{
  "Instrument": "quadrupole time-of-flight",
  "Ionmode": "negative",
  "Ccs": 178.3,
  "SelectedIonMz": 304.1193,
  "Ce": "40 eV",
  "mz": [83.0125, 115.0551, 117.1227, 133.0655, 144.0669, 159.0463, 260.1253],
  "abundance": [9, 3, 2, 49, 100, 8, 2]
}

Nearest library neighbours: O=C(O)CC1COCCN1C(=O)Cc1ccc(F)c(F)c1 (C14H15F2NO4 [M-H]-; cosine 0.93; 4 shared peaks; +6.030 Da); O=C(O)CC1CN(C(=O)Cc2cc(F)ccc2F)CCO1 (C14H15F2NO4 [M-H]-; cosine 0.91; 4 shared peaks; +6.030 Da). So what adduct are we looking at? [M-H]-. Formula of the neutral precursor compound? C16H19NO5. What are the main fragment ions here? 159.0463 C10H7O2-; 144.0669 C6H10NO3-; 133.0655 C9H9O-; 83.0125 C4H3O2-. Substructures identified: carboxylic acid, amide, benzene ring, morpholine. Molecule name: 2-[4-(3,4-dihydro-2H-1-benzopyran-4-carbonyl)morpholin-3-yl]acetic acid. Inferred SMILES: O=C(O)CC1COCCN1C(=O)C1CCOc2ccccc21.
